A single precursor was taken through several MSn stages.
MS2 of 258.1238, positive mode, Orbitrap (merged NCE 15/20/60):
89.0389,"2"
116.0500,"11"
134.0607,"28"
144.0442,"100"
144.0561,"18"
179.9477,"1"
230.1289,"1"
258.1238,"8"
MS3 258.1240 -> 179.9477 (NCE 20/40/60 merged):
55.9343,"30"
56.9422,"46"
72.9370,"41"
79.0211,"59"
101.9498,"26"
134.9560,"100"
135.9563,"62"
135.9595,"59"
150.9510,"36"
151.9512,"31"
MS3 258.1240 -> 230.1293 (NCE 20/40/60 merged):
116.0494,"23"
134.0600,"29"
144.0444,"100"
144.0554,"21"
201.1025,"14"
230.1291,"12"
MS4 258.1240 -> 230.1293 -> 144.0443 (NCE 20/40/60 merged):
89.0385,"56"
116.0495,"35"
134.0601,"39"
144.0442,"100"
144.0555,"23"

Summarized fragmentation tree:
C14H16N3O2+ -(CO)-> C13H16N3O+ -(C4H10N2)-> C9H6NO+
How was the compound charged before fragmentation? [M+H]+
Best-fit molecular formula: C14H15N3O2
Proposed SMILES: O=C1CN(C(=O)c2ccc3cc[nH]c3c2)CCCN1
